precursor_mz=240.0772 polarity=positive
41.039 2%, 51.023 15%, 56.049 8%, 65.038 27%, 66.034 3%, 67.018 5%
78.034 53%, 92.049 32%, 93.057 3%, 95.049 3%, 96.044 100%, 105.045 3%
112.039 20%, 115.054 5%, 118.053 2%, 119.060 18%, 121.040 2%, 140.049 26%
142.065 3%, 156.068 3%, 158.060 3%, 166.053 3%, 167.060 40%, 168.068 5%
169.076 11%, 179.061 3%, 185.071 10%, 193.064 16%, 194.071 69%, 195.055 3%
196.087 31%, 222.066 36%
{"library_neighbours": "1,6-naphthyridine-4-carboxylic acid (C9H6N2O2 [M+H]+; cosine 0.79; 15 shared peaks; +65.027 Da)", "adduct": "[M+H]+", "formula": "C13H9N3O2", "neutral_losses": "CH2O2 (formic acid (or H2O + CO)) to 194.071", "groups": "carboxylic acid, benzene ring, pyridine, imidazole", "smiles": "O=C(O)c1cccnc1-n1cnc2ccccc21", "instrument": "Orbitrap ID-X", "collision_energy": "NCE 60%"}
